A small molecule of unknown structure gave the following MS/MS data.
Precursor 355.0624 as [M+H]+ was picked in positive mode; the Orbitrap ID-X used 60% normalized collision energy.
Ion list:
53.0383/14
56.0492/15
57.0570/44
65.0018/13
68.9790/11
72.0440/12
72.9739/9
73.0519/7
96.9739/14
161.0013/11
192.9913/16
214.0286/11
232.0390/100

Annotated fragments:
214.0286 C7H8N3O3S+; 57.0570 C3H7N+; 56.0492 C3H6N+
The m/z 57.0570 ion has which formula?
C3H7N+
Neutral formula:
C14H15ClN4O3S
Structure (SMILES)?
Cc1ccc(Cl)cc1NC(=O)c1cc2n(n1)CCN(C)S2(=O)=O
